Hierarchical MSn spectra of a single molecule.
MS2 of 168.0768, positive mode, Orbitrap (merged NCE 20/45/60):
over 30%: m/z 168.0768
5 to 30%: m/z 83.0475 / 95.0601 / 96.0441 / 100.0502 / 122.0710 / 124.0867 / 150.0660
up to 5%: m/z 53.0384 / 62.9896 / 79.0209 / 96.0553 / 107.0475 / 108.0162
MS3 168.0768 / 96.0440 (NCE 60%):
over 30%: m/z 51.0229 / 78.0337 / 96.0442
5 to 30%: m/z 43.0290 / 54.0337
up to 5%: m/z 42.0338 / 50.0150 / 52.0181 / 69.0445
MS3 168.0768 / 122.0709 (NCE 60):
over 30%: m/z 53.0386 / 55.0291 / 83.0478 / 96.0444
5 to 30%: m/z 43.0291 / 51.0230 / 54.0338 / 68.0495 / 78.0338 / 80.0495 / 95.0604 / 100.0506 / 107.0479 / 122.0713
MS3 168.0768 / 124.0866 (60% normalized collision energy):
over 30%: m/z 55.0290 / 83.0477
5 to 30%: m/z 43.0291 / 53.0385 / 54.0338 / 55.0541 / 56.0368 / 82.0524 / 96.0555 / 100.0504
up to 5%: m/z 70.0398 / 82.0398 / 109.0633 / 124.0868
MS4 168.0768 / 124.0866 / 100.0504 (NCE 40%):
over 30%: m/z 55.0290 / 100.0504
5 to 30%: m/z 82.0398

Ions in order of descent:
C7H10N3O2+, minus CH2O2 gives C6H8N3+
C7H10N3O2+, minus CO2 gives C6H10N3+
Q: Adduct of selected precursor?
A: [M+H]+
Q: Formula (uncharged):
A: C7H9N3O2
Q: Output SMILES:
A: O=C(O)C1CCc2nncn2C1
